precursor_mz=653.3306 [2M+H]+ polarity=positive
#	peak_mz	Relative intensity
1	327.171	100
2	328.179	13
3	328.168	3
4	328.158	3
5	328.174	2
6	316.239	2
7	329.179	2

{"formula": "C19H22N2O3", "rdbe": "10", "instrument": "Bruker timsTOF Pro 2", "collision_energy": "20 eV", "ccs": "250.2"}
